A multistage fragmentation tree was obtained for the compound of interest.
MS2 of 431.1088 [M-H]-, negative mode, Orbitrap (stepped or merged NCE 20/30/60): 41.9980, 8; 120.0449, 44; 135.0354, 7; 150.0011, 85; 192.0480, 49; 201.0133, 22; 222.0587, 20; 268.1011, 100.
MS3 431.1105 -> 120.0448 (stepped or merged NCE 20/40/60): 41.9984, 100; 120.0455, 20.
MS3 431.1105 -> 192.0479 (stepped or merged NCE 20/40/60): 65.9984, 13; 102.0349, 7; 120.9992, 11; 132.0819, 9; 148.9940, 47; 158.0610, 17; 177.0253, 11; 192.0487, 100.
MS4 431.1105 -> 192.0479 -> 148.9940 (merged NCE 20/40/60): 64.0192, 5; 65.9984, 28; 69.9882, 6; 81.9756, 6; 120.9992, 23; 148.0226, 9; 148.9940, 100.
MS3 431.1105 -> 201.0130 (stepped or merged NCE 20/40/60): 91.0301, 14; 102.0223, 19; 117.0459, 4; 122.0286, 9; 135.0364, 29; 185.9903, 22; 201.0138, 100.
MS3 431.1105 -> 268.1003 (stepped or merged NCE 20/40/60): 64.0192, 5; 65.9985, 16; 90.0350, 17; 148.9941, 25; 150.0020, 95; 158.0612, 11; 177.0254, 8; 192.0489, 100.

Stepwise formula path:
C21H23N2O4S2- -(C14H17NO3S2)-> C7H6NO-
C21H23N2O4S2- -(C11H13NO3S)-> C10H10NOS- -(C3H7)-> C7H3NOS-
C21H23N2O4S2- -(C8H5NOS)-> C13H18NO3S-
What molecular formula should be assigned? C21H24N2O4S2
Report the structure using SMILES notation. CCOC(=O)c1c(NC(=S)NC(=O)c2ccccc2)sc2c1CC(C(C)C)OC2
